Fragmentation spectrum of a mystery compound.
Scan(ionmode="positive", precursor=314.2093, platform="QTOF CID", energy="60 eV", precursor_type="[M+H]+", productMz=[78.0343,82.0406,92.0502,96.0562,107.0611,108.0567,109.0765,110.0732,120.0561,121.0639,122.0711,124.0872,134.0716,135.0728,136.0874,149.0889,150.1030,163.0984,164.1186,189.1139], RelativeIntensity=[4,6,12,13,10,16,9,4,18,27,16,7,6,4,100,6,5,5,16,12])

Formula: C16H23N7
Groups: aniline nitrogen, piperidine, pyrimidine
Smiles: c1c(NC2CC2)ncnc1N1CCCC(c2nncn2CC)C1
